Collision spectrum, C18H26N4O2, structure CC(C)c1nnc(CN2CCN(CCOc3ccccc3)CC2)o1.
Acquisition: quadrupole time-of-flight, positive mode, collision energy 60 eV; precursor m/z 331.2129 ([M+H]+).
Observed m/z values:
peakList <- data.frame(mz = c(125.1073, 121.0658, 111.0917, 98.0842, 97.0766, 93.0701, 91.0545, 84.0806, 83.0606, 82.0650, 77.0387, 70.0653),
  intensity = c(11, 19, 23, 100, 43, 16, 27, 13, 20, 30, 28, 86))
Collision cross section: 181.7
